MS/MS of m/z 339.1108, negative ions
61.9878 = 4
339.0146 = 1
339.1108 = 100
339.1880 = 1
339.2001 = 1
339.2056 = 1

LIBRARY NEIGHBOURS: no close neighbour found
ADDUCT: [M-H]-
NEUTRAL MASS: 340.1181
FORMULA: C12H19F3N4O2S
RDBE: 4
INSTRUMENT: Orbitrap ID-X
COLLISION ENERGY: NCE 20%
